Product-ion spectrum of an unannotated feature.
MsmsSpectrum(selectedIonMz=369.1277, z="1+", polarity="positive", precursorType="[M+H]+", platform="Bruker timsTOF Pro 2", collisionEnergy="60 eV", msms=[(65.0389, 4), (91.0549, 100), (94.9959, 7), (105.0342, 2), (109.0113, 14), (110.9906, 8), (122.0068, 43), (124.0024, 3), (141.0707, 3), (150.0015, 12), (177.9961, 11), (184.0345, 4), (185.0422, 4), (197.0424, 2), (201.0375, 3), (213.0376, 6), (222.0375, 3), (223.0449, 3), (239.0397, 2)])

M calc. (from [M+H]+): 369.1277 - 1.0073 = 368.1204 Da
Formula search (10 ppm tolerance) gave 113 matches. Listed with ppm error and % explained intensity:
C17H21FN2O4S -0.5 ppm, 99%
C13H20N8OS2 +0.7 ppm, 99%
C11H22FN6O3PS +2.3 ppm, 93%
C20H20N2O3S +2.6 ppm, 100%
C12H16N8O6 +3.1 ppm, 94%
Equal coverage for C20H20N2O3S and C13H20N8OS2 in the MS/MS; the formula we report is C20H20N2O3S (+2.6 ppm, RDBE 12).
Major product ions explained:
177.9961 C8H4NO2S+, loss of C12H17NO
150.0015 C7H4NOS+, loss of C13H17NO2
122.0068 C6H4NS+, loss of C14H17NO3
91.0549 C7H7+, loss of C13H14N2O3S; benzyl/tropylium
65.0389 C5H5+, loss of C15H16N2O3S
Annotated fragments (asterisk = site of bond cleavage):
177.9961 *C(=O)c1ncoc1-c1cccs1
150.0015 *c1ncoc1-c1cccs1
91.0549 *Cc1ccccc1
65.0389 *C1CCCC1*
Answer: C20H20N2O3S, O=C(NC1CCCC1OCc1ccccc1)c1ncoc1-c1cccs1
